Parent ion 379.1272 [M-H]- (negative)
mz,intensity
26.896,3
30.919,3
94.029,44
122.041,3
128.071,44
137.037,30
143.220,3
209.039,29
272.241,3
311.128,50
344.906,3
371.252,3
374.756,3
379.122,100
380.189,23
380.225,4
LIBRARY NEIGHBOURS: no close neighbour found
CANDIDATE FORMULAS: C9H17F5N8O3 (+0.3 ppm), C15H18F2N8S (+0.4 ppm), C19H19F3N2O3 (-0.8 ppm), C12H22ClFN8OS (+9.2 ppm); 130 CHNOPSFCl formulas within 10 ppm
FORMULA: C19H19F3N2O3
FRAGMENTS: 94.029 C5H4NO-
GROUPS: amide; benzene ring; pyridine; pyrrolidine; trifluoromethyl
SMILES: O=C(c1cc[nH]c(=O)c1)N1CCCC1(C)Cc1ccc(OC(F)(F)F)cc1
NAME: 4-(2-methyl-2-{[4-(trifluoromethoxy)phenyl]methyl}pyrrolidine-1-carbonyl)-1,2-dihydropyridin-2-one
INSTRUMENT: Bruker timsTOF Pro 2
COLLISION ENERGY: stepped 20/40/60 eV
CCS: 195.0
